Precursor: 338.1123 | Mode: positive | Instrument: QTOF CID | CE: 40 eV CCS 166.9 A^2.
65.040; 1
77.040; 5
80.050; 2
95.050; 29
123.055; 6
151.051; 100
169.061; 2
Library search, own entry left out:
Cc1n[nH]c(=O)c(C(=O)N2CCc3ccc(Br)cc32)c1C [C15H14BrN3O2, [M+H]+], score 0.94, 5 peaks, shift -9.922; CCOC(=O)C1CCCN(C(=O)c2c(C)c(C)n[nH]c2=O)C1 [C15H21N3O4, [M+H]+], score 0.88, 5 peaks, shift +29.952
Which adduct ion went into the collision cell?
[M+H]+
Possible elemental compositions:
C16H14F3N3O2 (+3.6 ppm), C11H15ClF3N7 (+6.1 ppm), C19H13F2N3O (+7.0 ppm), C12H23Cl2F2NO3 (+8.1 ppm), C13H15N5O6 (+8.3 ppm); 71 CHNOPSFCl formulas within 10 ppm
Elemental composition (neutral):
C16H14F3N3O2
Proposed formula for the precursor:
C16H15F3N3O2+
SMILES:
Cc1n[nH]c(=O)c(C(=O)N2CCCc3c2cc(F)c(F)c3F)c1C
